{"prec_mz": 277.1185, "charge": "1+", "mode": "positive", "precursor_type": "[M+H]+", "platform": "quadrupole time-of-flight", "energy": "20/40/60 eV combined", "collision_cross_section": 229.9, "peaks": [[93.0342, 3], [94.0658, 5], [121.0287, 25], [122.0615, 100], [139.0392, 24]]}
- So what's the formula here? C14H16N2O4
- Identify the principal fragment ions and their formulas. 139.0392 C7H7O3+; 122.0615 C7H8NO+; 121.0287 C7H5O2+; 94.0658 C6H8N+; 93.0342 C6H5O+
- How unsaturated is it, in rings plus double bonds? 8
- Substructures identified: carboxylic acid; amide; furan
- Molecular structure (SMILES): Cc1oc(CNC(=O)c2ccc(C)n2C)cc1C(=O)O
